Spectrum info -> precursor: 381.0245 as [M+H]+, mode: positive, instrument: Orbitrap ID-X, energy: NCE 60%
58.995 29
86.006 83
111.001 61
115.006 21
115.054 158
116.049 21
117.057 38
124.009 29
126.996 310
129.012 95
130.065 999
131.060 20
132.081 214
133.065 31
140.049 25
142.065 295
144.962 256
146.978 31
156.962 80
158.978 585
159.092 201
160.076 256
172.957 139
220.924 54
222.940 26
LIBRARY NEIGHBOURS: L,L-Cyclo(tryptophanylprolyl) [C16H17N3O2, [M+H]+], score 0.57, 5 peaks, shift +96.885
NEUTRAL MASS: 380.0168
CANDIDATE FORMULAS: C12H13F5O4S2 (-0.8 ppm), C15H13ClN4O2S2 (+1.0 ppm), C16H5F5N4S (+4.5 ppm), C15H7F3N4O3S (-4.9 ppm); 105 CHNOPSFCl formulas within 5 ppm
FORMULA: C15H13ClN4O2S2
FRAGMENTS: 220.924 C5H2ClN2O2S2+, 159.092 C10H11N2+, 158.978 C5H4ClN2S+, 156.962 C5H2ClN2S+, 142.065 C10H8N+, 132.081 C9H10N+, 130.065 C9H8N+, 115.054 C9H7+
SMILES: NCCc1cn(S(=O)(=O)c2c(Cl)nc3sccn23)c2ccccc12
